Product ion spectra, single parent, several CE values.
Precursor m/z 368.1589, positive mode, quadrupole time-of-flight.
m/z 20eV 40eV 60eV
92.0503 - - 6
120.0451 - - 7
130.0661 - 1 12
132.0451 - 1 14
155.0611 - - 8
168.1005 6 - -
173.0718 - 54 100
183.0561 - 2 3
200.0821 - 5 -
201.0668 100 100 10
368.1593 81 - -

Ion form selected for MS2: [M+H]+
MolecularFormula: C18H20F3N3O2
Deduced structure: O=C(CCc1nc2ccccc2c(=O)[nH]1)NC1CCCC(C(F)(F)F)C1
Compound: 3-(4-oxo-3,4-dihydroquinazolin-2-yl)-N-[3-(trifluoromethyl)cyclohexyl]propanamide
